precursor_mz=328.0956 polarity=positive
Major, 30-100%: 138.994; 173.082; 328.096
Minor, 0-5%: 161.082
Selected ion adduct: [M+H]+
Neutral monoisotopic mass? 327.0887
Formula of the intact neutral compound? C16H14ClN5O
Can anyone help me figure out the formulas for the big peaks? 173.082 C9H9N4+; 138.994 C7H4ClO+
Proposed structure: Cn1cc(-c2nccnc2CNC(=O)c2ccccc2Cl)cn1
Instrument: Orbitrap ID-X
Collision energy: NCE 20
